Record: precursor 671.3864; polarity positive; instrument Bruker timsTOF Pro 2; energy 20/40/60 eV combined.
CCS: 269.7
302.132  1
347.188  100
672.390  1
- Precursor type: [2M+Na]+
- Proposed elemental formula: C16H28N4OS
- Assign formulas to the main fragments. 347.188 C16H28N4NaOS+
- Detected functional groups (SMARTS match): amide; tertiary amine; thioether; pyrazole
- SMILES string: Cc1cc(C(=O)NCC2(N(C)C)CCSC2)nn1C(C)(C)C
- Name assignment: 1-tert-butyl-N-{[3-(dimethylamino)thiolan-3-yl]methyl}-5-methyl-1H-pyrazole-3-carboxamide
